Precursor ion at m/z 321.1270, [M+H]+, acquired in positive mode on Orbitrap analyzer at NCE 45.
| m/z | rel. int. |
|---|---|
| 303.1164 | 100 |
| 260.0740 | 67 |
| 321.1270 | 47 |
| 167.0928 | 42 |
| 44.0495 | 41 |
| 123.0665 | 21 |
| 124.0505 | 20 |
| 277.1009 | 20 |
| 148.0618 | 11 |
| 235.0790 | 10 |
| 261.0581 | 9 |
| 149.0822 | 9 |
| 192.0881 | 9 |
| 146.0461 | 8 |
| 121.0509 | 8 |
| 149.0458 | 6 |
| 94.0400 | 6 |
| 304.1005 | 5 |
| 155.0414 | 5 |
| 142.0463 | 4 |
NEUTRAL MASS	320.1197
FORMULA	C14H14F2N6O
FRAGMENTS	303.1164 C14H13F2N6+, 260.0740 C12H8F2N5+, 44.0495 C2H6N+
SMILES	Cn1ncc2c(NCCO)nc(Nc3ccc(F)c(F)c3)nc21
